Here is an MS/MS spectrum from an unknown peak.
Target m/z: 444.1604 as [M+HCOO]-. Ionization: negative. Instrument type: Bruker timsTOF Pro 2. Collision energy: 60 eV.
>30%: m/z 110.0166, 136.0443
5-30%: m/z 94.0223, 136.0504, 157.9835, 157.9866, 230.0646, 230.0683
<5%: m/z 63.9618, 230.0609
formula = C18H26FN3O4S
smiles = CCN(CC)S(=O)(=O)c1ccc(F)c(C(=O)NCCC(=O)N2CCCC2)c1
name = 5-(diethylsulfamoyl)-2-fluoro-N-[3-oxo-3-(pyrrolidin-1-yl)propyl]benzamide
